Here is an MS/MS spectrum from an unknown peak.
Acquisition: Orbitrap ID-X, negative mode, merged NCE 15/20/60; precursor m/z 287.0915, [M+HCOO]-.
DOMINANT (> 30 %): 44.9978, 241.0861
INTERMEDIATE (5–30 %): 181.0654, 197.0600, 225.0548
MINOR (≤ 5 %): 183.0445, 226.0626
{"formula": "C15H14O3", "name": "Thunalbene", "smiles": "COc1cc(O)cc(C=Cc2cccc(O)c2)c1", "main_genus": "Pholidota"}
